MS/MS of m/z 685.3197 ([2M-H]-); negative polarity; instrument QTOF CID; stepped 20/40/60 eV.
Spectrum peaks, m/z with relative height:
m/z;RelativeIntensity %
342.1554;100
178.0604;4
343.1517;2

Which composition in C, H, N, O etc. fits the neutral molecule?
C15H20F3N5O
